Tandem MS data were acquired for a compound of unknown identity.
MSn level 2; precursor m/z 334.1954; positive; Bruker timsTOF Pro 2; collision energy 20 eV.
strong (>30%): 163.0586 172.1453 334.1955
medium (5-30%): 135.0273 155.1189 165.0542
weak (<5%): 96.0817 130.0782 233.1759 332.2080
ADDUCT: [M+H]+
FORMULA: C18H27N3OS
SMILES: C1CN(CC(=O)NC)CCC1NC1CCCSc2ccccc21
